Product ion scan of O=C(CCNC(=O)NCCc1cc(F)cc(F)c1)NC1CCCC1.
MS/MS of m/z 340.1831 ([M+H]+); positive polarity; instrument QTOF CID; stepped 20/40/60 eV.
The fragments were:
Strong, over 30%: m/z 157.134 [C8H17N2O+],183.113 [C9H15N2O2+]
Medium, 5 to 30%: m/z 158.078 [C8H10F2N+],141.051 [C8H7F2+],86.097 [C5H12N+],140.107 [C8H14NO+],115.050 [C4H7N2O2+],255.094 [C12H13F2N2O2+],121.045 [C8H6F+],340.184 [C17H24F2N3O2+],72.045 [C3H6NO+]
Weak, up to 5%: m/z 101.039 [C8H5+]
CCS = 180.8
